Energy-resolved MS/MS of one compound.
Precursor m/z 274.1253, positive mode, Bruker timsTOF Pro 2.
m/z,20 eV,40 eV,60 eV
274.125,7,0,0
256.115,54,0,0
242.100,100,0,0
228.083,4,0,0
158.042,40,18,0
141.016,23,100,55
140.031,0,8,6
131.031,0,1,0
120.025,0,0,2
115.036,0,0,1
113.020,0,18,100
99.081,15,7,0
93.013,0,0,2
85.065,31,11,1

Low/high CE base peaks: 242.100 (C12H14F2NO2+) / 113.020 (C6H3F2+).
- What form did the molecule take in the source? [M+H]+
- Major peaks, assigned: 256.115 C13H16F2NO2+, 242.100 C12H14F2NO2+, 158.042 C7H6F2NO+, 141.016 C7H3F2O+, 113.020 C6H3F2+, 99.081 C6H11O+, 85.065 C5H9O+
- Top-ranked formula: C13H17F2NO3
- Candidate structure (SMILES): N(C(=O)c1ccc(F)c(F)c1)C(C)(CCO)COC
